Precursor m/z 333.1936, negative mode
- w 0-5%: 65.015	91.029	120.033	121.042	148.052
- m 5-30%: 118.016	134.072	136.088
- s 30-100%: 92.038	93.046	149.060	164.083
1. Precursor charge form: [M-H]-
2. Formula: C17H26N4O3
3. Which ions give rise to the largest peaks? 164.083 C8H10N3O-; 136.088 C7H10N3-; 118.016 C6H2N2O-; 93.046 C5H5N2-; 92.038 C5H4N2-
4. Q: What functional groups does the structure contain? amide, urea, pyridine, morpholine
5. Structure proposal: CC(C)CC1COCCN1C(=O)Nc1ccnc(C(=O)N(C)C)c1
6. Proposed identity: N-[2-(dimethylcarbamoyl)pyridin-4-yl]-3-(2-methylpropyl)morpholine-4-carboxamide
7. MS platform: Bruker timsTOF Pro 2
8. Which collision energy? 60 eV
9. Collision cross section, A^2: 190.2
